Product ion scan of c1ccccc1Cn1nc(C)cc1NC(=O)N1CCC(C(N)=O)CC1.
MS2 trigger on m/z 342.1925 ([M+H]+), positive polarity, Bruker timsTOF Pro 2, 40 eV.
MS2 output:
ProductMz,rel_int
84.0813,53
91.0546,999
112.0763,189
129.1030,37
214.0982,130
CCS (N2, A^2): 184.3
